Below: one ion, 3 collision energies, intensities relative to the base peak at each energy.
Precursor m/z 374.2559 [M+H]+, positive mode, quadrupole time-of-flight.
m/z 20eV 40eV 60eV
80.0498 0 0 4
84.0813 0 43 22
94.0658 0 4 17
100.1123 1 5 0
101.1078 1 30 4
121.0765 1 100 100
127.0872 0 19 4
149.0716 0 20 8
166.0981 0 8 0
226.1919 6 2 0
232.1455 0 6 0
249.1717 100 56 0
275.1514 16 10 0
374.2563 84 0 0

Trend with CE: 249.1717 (C13H21N4O+) dominant early, 121.0765 (C7H9N2+) dominant late.
Main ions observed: 275.1514 C14H19N4O2+; 249.1717 C13H21N4O+; 149.0716 C8H9N2O+; 127.0872 C6H11N2O+; 121.0765 C7H9N2+; 101.1078 C5H13N2+; 94.0658 C6H8N+; 84.0813 C5H10N+. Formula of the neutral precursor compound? C20H31N5O2. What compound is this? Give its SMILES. O=C(NC1CCCCC1)NC1CCN(C(=O)C2CCc3cn[nH]c3C2)CC1. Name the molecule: 3-cyclohexyl-1-[1-(4,5,6,7-tetrahydro-1H-indazole-6-carbonyl)piperidin-4-yl]urea.
